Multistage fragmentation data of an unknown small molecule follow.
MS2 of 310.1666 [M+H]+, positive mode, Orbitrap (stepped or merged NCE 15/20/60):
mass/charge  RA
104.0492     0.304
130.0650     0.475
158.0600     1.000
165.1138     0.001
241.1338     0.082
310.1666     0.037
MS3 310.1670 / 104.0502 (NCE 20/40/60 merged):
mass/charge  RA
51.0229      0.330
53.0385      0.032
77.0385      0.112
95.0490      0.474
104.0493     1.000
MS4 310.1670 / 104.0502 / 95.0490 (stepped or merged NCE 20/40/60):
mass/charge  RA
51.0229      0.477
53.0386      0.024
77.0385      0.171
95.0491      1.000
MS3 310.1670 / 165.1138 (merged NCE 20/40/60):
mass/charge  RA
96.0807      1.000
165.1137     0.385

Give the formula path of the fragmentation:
C17H20N5O+, minus C9H7NO gives C8H13N4+
1. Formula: C17H19N5O
2. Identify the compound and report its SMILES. c1ccc(-c2ncc(CN3CCCC(n4cncn4)C3)o2)cc1
